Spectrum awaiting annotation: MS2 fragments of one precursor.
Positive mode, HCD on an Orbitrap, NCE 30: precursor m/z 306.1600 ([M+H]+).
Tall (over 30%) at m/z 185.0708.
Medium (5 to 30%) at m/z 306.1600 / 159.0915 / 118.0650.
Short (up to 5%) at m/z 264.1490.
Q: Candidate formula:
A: C19H19N3O
Q: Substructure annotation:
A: amide; benzene ring; pyrazole
Q: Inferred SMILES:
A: CCc1ccccc1NC(=O)c1cnn(-c2ccccc2)c1C
Q: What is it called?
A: N-(2-ethylphenyl)-5-methyl-1-phenyl-1H-pyrazole-4-carboxamide
